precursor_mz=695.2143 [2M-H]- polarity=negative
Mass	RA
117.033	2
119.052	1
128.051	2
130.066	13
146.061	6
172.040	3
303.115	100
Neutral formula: C20H16N2O4. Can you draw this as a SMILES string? O=C(Cc1c[nH]c2ccccc12)NCc1c(C(=O)O)oc2ccccc12. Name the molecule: 3-{[2-(1H-indol-3-yl)acetamido]methyl}-1-benzofuran-2-carboxylic acid. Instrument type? Bruker timsTOF Pro 2. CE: 60 eV. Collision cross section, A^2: 251.3.
